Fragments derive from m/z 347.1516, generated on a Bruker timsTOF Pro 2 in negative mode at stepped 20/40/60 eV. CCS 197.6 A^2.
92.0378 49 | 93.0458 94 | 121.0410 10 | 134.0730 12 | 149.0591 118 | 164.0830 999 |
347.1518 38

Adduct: [M-H]-
Formula: C20H20N4O2
Precursor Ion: C20H19N4O2-
Fragments: 164.0830 C8H10N3O-, 93.0458 C5H5N2-, 92.0378 C5H4N2-
Rdbe: 13
Groups: amide, urea, benzene ring, pyridine
Smiles: CN(C)C(=O)c1cc(NC(=O)NCc2ccc3ccccc3c2)ccn1
